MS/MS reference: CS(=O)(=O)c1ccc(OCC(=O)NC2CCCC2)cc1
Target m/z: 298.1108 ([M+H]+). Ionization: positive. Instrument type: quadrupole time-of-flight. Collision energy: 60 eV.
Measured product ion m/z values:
s >30%: 77.0388 [C6H5+] / 78.0464 [C6H6+]
m 5-30%: 106.0415 [C7H6O+] / 109.0109 [C6H5S+] / 183.0228 / 107.0492 [C7H7O+] / 94.0419 [C6H6O+] / 79.0544 [C6H7+] / 81.0340 [C5H5O+] / 105.0343 [C7H5O+] / 155.0158 [C7H7O2S+] / 91.0553 [C7H7+] / 138.0129 [C7H6OS+] / 95.0495 [C6H7O+] / 122.9916 [C6H3OS+] / 92.0257 [C6H4O+] / 78.9856 [CH3O2S+] / 109.0288 [C6H5O2+]
w <5%: 83.0487 [C5H7O+] / 94.0508
CCS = 180.6
